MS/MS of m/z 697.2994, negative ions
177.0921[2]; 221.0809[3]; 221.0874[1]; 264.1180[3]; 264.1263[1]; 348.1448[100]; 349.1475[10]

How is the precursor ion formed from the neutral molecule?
[2M-H]-
Give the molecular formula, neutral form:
C18H23NO6
Precursor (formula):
C36H45N2O12-
Top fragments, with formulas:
348.1448 C18H22NO6-, 221.0809 C12H13O4-
Functional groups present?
carboxylic acid; amide; benzene ring; morpholine
Tentative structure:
CC(C)(C(=O)N1CCOC(CC(=O)O)C1)c1ccc2c(c1)OCCO2
Instrument:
Bruker timsTOF Pro 2
Which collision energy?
40 eV
CCS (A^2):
252.1
